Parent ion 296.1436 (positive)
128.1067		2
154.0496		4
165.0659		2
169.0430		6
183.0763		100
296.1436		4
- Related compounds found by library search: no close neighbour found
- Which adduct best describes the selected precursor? [M+H]+
- State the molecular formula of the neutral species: C14H21N3O2S
- Which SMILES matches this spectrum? n1(C)nc(C)c(C)c(C(=O)N2CC(C)SC(C)C2)c1=O
- MS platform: Orbitrap ID-X
- Energy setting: NCE 30
